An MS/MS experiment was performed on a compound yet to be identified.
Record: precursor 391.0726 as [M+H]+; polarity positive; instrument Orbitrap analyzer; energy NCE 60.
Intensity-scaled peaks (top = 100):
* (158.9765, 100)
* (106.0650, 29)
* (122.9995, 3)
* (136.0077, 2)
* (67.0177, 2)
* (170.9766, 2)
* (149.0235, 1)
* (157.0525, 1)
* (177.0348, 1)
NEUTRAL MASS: 390.0650
PRECURSOR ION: C18H17Cl2N4O2+
FRAGMENTS: 158.9765 C7H5Cl2+; 106.0650 C7H8N+
FORMULA: C18H16Cl2N4O2
RDBE: 12
GROUPS: amide; alcohol; benzene ring; aryl chloride
SMILES: Cc1c(C(=O)Nc2ccc(CO)cc2)nnn1Cc1ccc(Cl)c(Cl)c1
NAME: SCD inhibitor 1
